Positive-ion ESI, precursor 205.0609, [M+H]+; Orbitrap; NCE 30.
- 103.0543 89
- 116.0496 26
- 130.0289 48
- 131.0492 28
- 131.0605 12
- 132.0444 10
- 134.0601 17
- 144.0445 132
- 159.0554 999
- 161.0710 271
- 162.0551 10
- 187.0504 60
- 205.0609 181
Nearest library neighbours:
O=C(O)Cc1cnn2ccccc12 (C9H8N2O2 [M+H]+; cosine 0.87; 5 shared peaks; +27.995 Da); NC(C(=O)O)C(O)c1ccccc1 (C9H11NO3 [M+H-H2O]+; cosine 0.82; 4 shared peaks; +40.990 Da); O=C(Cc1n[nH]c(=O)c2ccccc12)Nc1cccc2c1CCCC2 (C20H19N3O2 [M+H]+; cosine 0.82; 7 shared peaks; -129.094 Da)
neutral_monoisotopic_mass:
204.0535
Possible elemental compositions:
C10H8N2O3 (+0.6 ppm), C8H10F2N2S (+1.7 ppm), C7H12ClF3O (+3.7 ppm), C5H11F3N2OS (-3.9 ppm), C5H9ClN6O (+4.8 ppm); 7 CHNOPSFCl formulas within 5 ppm
Give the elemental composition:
C10H8N2O3
Give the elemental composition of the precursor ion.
C10H9N2O3+
Which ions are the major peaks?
161.0710 C9H9N2O+, 159.0554 C9H7N2O+, 144.0445 C9H6NO+
Write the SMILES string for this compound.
O=C(O)Cc1n[nH]c(=O)c2ccccc12
